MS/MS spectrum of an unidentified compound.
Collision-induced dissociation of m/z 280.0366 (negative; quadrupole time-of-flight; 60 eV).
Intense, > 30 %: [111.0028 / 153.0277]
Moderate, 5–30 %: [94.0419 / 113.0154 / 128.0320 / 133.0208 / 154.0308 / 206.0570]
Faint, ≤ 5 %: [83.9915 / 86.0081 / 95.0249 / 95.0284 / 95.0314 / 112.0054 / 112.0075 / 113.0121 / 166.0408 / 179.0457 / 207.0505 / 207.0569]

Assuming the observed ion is [M-H]-, M is 280.0366 + 1.0073 = 281.0439 Da.
Candidate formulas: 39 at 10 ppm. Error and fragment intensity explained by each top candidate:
C12H9F2N3OS +1.6 ppm, 99%
C9H10F3N3O2S -2.5 ppm, 99%
C10H11F3NO3P +3.6 ppm, 99%
C10H14F2NO2PS -4.3 ppm, 99%
C8H16N3O2PS2 +6.1 ppm, 98%
C9H10F3N3O2S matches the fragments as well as C12H9F2N3OS; still, the formula is C12H9F2N3OS (+1.6 ppm, RDBE 9).
Consistent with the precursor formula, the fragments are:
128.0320 C6H4F2N-, loss of C6H4N2OS
111.0028 C4H3N2S-, loss of C8H5F2NO
Final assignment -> N-(3,4-difluorophenyl)-2-(pyrimidin-2-ylsulfanyl)acetamide, C12H9F2N3OS, O=C(CSc1ncccn1)Nc1ccc(F)c(F)c1
